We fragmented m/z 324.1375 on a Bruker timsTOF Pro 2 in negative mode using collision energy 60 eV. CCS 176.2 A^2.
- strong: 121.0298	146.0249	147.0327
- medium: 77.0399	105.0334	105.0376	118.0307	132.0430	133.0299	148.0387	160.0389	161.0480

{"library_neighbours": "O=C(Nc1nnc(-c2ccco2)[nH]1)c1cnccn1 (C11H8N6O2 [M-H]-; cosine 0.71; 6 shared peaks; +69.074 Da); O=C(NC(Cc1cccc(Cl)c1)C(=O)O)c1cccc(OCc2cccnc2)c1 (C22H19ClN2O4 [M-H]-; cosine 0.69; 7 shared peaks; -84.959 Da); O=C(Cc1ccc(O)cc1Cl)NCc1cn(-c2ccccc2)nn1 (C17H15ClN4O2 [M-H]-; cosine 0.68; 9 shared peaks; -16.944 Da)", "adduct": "[M-H]-", "candidate_formulas": "C17H24ClNO3 (+0.9 ppm), C15H23N3O3S (-3.8 ppm), C11H25ClN5O2P (+4.1 ppm); 38 CHNOPSFCl formulas within 10 ppm", "formula": "C17H24ClNO3", "groups": "amide, phenol, alcohol, benzene ring, aryl chloride", "smiles": "CC(O)(CNC(=O)Cc1ccc(O)cc1Cl)C1CCCCC1"}
